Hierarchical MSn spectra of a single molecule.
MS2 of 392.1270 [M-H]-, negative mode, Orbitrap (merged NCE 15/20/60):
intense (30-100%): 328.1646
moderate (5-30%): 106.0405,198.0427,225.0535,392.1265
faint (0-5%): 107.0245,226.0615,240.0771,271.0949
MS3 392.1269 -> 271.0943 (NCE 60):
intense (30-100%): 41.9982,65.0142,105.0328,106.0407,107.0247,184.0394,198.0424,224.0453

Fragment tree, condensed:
C18H22N3O5S- -(C4H9O2S)-> C14H13N3O3-
Formula: C18H23N3O5S
Smiles: COc1cccc(C(=O)Nc2c3c(nn2C(C)(C)C)CS(=O)(=O)C3)c1OC
